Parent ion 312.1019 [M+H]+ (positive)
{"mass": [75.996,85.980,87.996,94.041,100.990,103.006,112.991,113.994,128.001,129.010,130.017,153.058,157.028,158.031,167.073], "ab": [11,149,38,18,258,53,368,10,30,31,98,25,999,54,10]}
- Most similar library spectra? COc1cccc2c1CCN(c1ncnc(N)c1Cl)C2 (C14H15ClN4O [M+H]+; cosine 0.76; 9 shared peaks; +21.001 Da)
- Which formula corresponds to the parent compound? C16H14ClN5
- formula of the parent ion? C16H15ClN5+
- Name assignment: 4-[1-(6-amino-5-chloropyrimidin-4-yl)-1,2,3,6-tetrahydropyridin-4-yl]benzonitrile
- SMILES: N#Cc1ccc(C2=CCN(c3ncnc(N)c3Cl)CC2)cc1
- Instrument: Bruker timsTOF Pro 2
- Energy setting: 60 eV
- Collision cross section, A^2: 181.7
